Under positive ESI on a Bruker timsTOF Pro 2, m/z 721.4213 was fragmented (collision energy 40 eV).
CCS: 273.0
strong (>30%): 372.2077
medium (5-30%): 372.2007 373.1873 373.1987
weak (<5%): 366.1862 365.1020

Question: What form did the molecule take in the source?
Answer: [2M+Na]+
Question: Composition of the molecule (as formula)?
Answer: C19H28FN3O2
Question: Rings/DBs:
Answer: 7
